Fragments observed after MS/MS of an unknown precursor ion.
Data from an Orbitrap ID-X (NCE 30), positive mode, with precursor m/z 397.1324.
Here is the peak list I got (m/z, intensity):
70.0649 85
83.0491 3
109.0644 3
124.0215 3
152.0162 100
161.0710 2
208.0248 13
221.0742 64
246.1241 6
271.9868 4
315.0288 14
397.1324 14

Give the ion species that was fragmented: [M+H]+
Based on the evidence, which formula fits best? C20H20N4O3S
Structure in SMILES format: COc1ccccc1-c1noc(C2CCCN2C(=O)CSc2ccncc2)n1
Compound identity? 1-{2-[3-(2-METHOXYPHENYL)-1,2,4-OXADIAZOL-5-YL]PYRROLIDIN-1-YL}-2-(PYRIDIN-4-YLSULFANYL)ETHAN-1-ONE
